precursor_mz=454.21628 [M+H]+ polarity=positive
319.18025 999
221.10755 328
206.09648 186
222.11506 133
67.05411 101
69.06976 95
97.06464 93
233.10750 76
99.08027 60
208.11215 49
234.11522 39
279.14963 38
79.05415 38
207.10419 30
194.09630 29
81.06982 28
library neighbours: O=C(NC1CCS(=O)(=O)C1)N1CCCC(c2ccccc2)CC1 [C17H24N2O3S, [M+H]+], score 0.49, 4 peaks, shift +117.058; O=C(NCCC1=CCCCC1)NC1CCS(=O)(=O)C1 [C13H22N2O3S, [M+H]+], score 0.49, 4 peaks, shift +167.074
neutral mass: 453.2086
candidate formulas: C17H33ClFN7O2S (+0.2 ppm), C25H31N3O3S (+0.9 ppm), C17H27N9O6 (+1.3 ppm), C12H27F4N9O5 (+4.1 ppm), C17H27F4N7O3 (-4.7 ppm); 79 CHNOPSFCl formulas within 5 ppm
formula: C25H31N3O3S
precursor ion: C25H32N3O3S+
fragments: 319.18025 C21H23N2O+, 233.10750 C16H13N2+, 221.10755 C15H13N2+, 206.09648 C15H12N+, 99.08027 C6H11O+, 97.06464 C6H9O+, 69.06976 C5H9+, 67.05411 C5H7+
rdbe: 12
groups: sulfone, tertiary amine, aniline nitrogen, benzene ring, indole
smiles: O=S1(=O)CCN(Cc2cc(NCC3CCOCC3)c3[nH]c(-c4ccccc4)cc3c2)CC1
instrument: Orbitrap ID-X
collision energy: stepped or merged NCE 20/30/60
